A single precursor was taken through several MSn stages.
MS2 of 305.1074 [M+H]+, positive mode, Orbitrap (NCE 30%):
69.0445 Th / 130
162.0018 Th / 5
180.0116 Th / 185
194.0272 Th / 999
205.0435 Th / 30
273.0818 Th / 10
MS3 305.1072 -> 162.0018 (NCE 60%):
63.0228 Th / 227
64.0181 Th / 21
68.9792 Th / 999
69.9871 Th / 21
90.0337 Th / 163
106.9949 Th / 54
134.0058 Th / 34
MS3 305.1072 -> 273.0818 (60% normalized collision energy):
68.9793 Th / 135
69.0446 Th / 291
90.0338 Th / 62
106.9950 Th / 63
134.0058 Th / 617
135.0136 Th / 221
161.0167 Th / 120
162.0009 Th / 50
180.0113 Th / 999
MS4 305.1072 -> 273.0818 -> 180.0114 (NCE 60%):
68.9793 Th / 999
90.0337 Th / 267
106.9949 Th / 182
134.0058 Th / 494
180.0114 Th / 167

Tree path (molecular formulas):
C14H17N4O2S+ -(C6H13N3O)-> C8H4NOS+
C14H17N4O2S+ -(CH4O)-> C13H13N4OS+
{"formula": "C14H16N4O2S", "smiles": "COC(=O)c1cc2cc(CNCCn3ccnc3)sc2[nH]1"}
